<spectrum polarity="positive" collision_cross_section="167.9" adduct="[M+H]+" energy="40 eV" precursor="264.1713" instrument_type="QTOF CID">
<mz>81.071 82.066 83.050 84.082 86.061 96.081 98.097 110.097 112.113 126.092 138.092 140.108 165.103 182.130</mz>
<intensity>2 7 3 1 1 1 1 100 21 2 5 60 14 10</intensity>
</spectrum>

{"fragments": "182.130 C9H16N3O+; 165.103 C9H13N2O+; 140.108 C8H14NO+; 138.092 C8H12NO+; 112.113 C7H14N+; 110.097 C7H12N+; 82.066 C5H8N+", "formula": "C14H21N3O2", "groups": "tertiary amine, piperidine, morpholine", "smiles": "CC1CC1c1nc(C2CN3CCCCC3CO2)no1"}
